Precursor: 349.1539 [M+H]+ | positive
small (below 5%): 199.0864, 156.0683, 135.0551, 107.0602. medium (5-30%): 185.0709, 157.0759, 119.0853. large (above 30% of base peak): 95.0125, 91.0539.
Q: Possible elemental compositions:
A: C18H24ClF3O (-0.4 ppm), C8H23Cl2FN10 (-0.6 ppm), C11H26FN2O7P (+1.3 ppm), C21H20N2O3 (-2.2 ppm), C14H26ClN4O2P (-4.5 ppm); 33 CHNOPSFCl formulas within 5 ppm
Q: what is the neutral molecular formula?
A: C21H20N2O3
Q: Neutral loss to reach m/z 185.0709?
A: C10H12O2
Q: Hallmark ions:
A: 91.0539 = benzyl/tropylium
Q: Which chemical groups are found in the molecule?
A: amide; benzene ring; furan
Q: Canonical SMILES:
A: CCC(C(=O)Nc1ccccc1NC(=O)c1ccco1)c1ccccc1
Q: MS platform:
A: Orbitrap ID-X
Q: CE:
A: 60% (normalized)
